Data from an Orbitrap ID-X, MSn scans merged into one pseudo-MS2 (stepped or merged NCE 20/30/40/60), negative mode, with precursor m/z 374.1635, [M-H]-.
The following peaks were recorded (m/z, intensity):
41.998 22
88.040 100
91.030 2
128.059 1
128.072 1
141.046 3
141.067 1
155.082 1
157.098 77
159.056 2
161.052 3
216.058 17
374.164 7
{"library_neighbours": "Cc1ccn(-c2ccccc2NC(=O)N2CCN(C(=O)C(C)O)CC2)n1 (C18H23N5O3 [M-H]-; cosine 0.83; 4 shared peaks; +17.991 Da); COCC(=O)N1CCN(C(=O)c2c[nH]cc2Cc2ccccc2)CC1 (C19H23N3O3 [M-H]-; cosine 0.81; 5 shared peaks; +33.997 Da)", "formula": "C18H22FN5O3", "fragments": "157.098 C7H13N2O2-; 88.040 C3H6NO2-; 41.998 CNO-", "diagnostic_ions": "41.998 = cyanate", "rdbe": "10", "smiles": "COCC(=O)N1CCN(C(=O)NCc2ccc(-n3ccnc3)c(F)c2)CC1"}
